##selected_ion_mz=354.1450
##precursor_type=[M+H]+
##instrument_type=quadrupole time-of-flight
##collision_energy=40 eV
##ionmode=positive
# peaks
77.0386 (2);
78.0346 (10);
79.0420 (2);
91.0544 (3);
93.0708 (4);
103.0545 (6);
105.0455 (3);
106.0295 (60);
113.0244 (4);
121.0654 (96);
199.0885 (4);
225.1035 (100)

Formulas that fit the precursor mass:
C19H19N3O4 (+0.5 ppm), C19H19F4NO (-7.2 ppm), C16H29Cl2NOS (+8.6 ppm); 68 CHNOPSFCl formulas within 10 ppm
Give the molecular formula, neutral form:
C19H19N3O4
What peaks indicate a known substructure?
91.0544 = benzyl/tropylium; 77.0386 = phenyl
Compound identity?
1-({1-[4-(pyridine-4-amido)phenyl]ethyl}carbamoyl)cyclopropane-1-carboxylic acid
Q: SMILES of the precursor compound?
CC(NC(=O)C1(C(=O)O)CC1)c1ccc(NC(=O)c2ccncc2)cc1
